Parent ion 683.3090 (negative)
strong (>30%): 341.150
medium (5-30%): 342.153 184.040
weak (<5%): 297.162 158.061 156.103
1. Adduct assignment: [2M-H]-
2. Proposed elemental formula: C19H22N2O4
3. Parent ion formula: C38H43N4O8-
4. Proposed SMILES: O=C(O)CC1CCCN(C(=O)Cn2ccc(=O)c3ccccc32)CC1
5. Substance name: 2-{1-[2-(4-oxo-1,4-dihydroquinolin-1-yl)acetyl]azepan-4-yl}acetic acid
6. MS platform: Bruker timsTOF Pro 2
7. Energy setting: 40 eV
8. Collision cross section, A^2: 251.2
